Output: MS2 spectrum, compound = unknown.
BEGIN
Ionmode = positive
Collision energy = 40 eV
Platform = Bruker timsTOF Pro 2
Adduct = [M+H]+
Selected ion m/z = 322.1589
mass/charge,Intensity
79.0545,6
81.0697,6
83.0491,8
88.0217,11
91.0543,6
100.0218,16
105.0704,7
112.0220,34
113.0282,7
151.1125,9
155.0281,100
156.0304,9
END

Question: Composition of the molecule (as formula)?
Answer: C16H23N3O2S
Question: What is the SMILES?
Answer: Cc1ncc(CNC(=O)NC2C3CCOC3C23CCCC3)s1
